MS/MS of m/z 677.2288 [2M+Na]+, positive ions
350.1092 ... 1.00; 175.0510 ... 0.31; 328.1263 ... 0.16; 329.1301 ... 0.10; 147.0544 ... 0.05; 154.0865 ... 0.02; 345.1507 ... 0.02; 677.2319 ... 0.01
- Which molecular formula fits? C15H16F3N3O2
- Candidate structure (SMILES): Cc1ccn(CC(=O)N2CCCC(C(F)(F)F)C2)c(=O)c1C#N
- Name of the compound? 4-methyl-2-oxo-1-{2-oxo-2-[3-(trifluoromethyl)piperidin-1-yl]ethyl}-1,2-dihydropyridine-3-carbonitrile
- Which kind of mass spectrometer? Bruker timsTOF Pro 2
- Energy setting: 20/40/60 eV combined
- Collision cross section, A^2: 237.2
